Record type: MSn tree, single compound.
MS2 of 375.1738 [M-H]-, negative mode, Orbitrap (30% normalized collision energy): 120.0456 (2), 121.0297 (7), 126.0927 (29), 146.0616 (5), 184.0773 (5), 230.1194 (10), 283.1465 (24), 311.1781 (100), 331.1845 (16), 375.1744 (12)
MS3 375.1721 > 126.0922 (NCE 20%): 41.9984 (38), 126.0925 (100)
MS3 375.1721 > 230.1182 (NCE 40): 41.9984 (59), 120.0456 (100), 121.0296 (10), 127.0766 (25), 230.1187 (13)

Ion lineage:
C20H24FN2O4- -(C13H12FNO3)-> C7H12NO-
formula: C20H25FN2O4
smiles: O=C(O)c1ccc(C(=O)N2CCC(NC(=O)C3CCCCC3)CC2)c(F)c1
